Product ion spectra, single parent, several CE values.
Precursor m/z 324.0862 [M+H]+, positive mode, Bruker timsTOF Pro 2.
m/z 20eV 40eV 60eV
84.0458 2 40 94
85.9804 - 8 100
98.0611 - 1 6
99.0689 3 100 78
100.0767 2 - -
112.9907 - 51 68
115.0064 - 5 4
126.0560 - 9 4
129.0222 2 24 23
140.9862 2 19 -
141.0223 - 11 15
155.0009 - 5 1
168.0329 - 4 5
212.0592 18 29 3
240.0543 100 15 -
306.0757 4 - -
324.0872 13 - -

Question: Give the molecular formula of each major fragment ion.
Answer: 240.0543 C10H11ClN3O2+, 212.0592 C9H11ClN3O+, 140.9862 C5H2ClN2O+, 112.9907 C4H2ClN2+, 84.0458 C4H6NO+
Question: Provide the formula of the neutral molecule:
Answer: C13H14ClN5O3
Question: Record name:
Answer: (2R,3S)-4-(5-chloropyrimidine-4-carbonyl)-2-methyl-3-(3-methyl-1,2,4-oxadiazol-5-yl)morpholine
Question: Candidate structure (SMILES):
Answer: Cc1noc(C2C(C)OCCN2C(=O)c2ncncc2Cl)n1
